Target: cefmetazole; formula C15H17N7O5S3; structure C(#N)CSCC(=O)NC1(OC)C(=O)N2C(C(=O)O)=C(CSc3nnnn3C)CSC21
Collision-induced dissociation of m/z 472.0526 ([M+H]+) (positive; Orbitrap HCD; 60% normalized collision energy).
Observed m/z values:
MZ = 58.0284 58.9947 60.0441 68.0491 86.0055 100.0213 100.0390 104.0160 110.0056 112.0212 115.0499 137.0165 139.0322 154.0192 154.0321 156.0110 165.0117 169.0429 171.0586 183.0224
Intensity = 51.2 44.1 32.7 24.7 50.2 22.4 21.0 23.5 48.1 49.8 30.0 31.4 41.8 49.5 21.3 48.1 21.1 100.0 22.2 35.1
assignment = [C2H4NO+] [C2H3S+] [C2H6NO+] - [C3H4NS+] [C4H6NS+] [C4H6NO2+] [C3H6NOS+] [C5H4NS+] [C5H6NS+] [C4H7N2O2+] [C6H5N2S+] [C6H7N2S+] - - [C6H6NO2S+] [C7H5N2OS+] [C7H9N2OS+] [C7H11N2OS+] [C7H7N2O2S+]
